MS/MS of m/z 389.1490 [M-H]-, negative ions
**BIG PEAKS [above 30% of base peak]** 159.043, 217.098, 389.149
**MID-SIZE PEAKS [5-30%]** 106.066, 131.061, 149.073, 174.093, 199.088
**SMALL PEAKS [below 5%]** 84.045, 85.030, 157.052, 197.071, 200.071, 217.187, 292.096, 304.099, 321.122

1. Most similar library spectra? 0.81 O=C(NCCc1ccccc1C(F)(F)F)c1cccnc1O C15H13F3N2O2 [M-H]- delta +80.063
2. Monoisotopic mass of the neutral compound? 390.1555
3. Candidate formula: C21H21F3N2O2
4. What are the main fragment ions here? 217.098 C12H13N2O2-; 199.088 C12H11N2O-; 159.043 C8H6F3-; 131.061 C8H7N2-; 106.066 C7H8N-
5. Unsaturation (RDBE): 11
6. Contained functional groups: amide, benzene ring, trifluoromethyl
7. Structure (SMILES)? CN(C(=O)C1CC1)c1ccccc1C(=O)NCCc1ccc(C(F)(F)F)cc1
8. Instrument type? Bruker timsTOF Pro 2
9. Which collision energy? stepped 20/40/60 eV
10. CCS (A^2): 192.0
